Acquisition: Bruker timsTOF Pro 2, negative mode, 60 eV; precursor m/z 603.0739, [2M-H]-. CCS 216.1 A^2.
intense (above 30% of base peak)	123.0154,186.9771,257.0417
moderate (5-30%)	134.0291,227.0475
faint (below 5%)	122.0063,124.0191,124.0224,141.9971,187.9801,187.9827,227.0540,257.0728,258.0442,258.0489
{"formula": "C11H14N2O4S2", "fragments": "141.9971 C5H4NO2S-; 134.0291 C4H8NO2S-", "rdbe": "6", "smiles": "O=C(O)CSc1ccc(S(=O)(=O)N2CCCC2)cn1"}
